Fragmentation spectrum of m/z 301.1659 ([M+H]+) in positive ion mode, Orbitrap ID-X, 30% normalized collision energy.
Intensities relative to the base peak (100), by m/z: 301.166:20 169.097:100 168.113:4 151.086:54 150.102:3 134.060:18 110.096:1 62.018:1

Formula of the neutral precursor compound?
C16H20N4O2
Note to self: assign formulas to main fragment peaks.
168.113 C8H14N3O+, 151.086 C8H11N2O+, 150.102 C8H12N3+, 134.060 C8H8NO+
Please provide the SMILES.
COc1ccc(C=NNC(=O)c2cc(C(C)(C)C)[nH]n2)cc1
